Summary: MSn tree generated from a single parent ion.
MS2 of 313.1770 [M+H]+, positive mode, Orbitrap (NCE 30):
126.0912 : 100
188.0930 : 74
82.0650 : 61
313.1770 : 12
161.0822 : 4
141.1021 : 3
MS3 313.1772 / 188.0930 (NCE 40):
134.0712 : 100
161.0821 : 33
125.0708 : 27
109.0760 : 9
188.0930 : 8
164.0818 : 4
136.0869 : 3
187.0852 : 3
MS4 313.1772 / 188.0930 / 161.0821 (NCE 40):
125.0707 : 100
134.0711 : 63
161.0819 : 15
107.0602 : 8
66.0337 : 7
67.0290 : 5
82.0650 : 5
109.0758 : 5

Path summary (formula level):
C16H21N6O+, minus C7H11NO gives C9H10N5+, minus CHN gives C8H9N4+
From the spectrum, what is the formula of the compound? C16H20N6O. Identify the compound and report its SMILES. Cc1cc(C)n2ncc(-c3noc(CCC4CCNC4)n3)c2n1.
